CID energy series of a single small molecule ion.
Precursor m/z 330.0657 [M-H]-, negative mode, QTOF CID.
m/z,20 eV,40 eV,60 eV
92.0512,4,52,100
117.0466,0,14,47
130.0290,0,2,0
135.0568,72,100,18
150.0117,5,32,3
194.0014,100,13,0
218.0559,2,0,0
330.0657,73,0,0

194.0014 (C9H5ClNO2-) rules the low-energy spectrum, and 92.0512 (C6H6N-) rules the high-energy one.
- Molecular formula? C16H14ClN3O3
- Report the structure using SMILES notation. NC(=O)c1ccc(NC(=O)CNC(=O)c2cccc(Cl)c2)cc1
